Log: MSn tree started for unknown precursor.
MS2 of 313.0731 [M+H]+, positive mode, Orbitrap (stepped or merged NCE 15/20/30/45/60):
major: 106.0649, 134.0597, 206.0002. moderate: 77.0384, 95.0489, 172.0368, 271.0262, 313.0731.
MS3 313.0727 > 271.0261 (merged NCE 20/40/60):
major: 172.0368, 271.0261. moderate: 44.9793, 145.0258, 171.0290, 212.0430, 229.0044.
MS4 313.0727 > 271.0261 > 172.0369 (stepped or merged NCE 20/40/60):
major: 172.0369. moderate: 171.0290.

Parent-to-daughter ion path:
C17H14ClN2O2+ -(C3H6)-> C14H8ClN2O2+
Question: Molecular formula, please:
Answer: C17H13ClN2O2
Question: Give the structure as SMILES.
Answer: CN(C(=O)Oc1ccc(Cl)c2cccnc12)c1ccccc1
